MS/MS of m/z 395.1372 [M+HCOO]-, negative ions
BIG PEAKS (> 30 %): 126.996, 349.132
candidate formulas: C18H23ClN2O3 (-2.1 ppm), C10H20FN8O3P (+2.8 ppm), C15H23FO8 (+3.7 ppm), C17H28Cl2O3 (-7.3 ppm), C9H19ClF4N8 (+9.3 ppm); 72 CHNOPSFCl formulas within 10 ppm
formula: C18H23ClN2O3
fragments: 349.132 C18H22ClN2O3-; 126.996 C6H4ClO-
groups: amide; benzene ring; piperidine; aryl chloride
smiles: O=C(CCOc1ccc(Cl)cc1)NC1CCN(C(=O)C2CC2)CC1
instrument: Bruker timsTOF Pro 2
collision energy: 20 eV
ccs: 199.7
